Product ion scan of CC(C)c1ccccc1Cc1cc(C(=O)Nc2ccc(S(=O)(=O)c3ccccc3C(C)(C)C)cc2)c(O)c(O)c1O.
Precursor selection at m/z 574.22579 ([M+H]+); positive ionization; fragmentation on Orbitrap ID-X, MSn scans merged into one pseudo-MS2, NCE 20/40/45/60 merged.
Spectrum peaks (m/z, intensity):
msms = [(51.02299,7),(53.03863,21),(55.01789,19),(65.03856,4),(77.03858,6),(79.05420,7),(81.03347,36),(91.05415,11),(93.05709,7),(95.04915,7),(103.05423,4),(105.06983,37),(109.02842,22),(133.10117,5),(137.02338,8),(139.03911,4),(165.01846,14),(183.02906,100),(243.06584,7),(574.22790,5)]
